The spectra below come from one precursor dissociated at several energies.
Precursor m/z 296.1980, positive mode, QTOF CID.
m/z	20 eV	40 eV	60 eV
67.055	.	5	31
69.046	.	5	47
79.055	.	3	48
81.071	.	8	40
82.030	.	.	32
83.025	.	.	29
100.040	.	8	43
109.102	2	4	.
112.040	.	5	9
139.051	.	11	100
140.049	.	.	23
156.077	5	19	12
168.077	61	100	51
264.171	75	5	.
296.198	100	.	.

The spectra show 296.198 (C15H26N3O3+) as the strongest signal at low energy, with 139.051 (C6H7N2O2+) taking its place at high energy.
ADDUCT	[M+H]+
FORMULA	C15H25N3O3
SMILES	COc1cc(OC)nc(NCCC2CCC(OC)CC2)n1
